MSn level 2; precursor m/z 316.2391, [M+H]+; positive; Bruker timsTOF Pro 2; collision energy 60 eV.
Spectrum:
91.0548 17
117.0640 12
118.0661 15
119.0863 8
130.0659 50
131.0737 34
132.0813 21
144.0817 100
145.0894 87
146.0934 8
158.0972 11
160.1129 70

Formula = C19H29N3O
Smiles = CC(Nc1ccccc1CN1CCCC(C(N)=O)C1)C1CCC1
